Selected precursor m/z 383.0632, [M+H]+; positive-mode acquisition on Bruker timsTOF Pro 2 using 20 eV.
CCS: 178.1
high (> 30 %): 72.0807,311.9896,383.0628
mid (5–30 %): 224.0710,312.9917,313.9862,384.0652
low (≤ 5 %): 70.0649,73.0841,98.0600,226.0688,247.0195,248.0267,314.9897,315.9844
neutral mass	382.0554
candidate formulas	C17H16ClFN2O3S (+1.3 ppm), C17H18O6S2 (+3.8 ppm), C17H13ClF2N2O4 (+7.2 ppm); 203 CHNOPSFCl formulas within 10 ppm
formula	C17H16ClFN2O3S
precursor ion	C17H17ClFN2O3S+
smiles	O=C(c1ccc(Cl)cc1NS(=O)(=O)c1ccccc1F)N1CCCC1
